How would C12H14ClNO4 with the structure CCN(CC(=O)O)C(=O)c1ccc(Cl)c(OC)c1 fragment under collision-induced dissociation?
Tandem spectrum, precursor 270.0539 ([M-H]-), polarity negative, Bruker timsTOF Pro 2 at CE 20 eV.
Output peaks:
270.0542 [92]
226.0610 [9]
211.0396 [43]
210.0324 [77]
198.0686 [2]
198.0320 [98]
197.0250 [30]
190.0863 [3]
175.0639 [56]
160.0766 [30]
141.0115 [100]
CCS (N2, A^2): 159.3
